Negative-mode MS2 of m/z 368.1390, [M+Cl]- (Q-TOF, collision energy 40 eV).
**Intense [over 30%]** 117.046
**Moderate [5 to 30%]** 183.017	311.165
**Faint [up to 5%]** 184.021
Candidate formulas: C10H20F5N7 (-1.3 ppm), C18H19N7 (-1.8 ppm), C12H24ClN7O2 (+4.8 ppm); 32 CHNOPSFCl formulas within 10 ppm. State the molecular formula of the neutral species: C18H19N7. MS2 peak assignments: 117.046 C7H5N2-. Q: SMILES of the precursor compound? Cc1ccn(-c2ccc(NCCCn3cnc4ccccc43)nn2)n1. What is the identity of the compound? N-[3-(1H-1,3-benzodiazol-1-yl)propyl]-6-(3-methyl-1H-pyrazol-1-yl)pyridazin-3-amine.
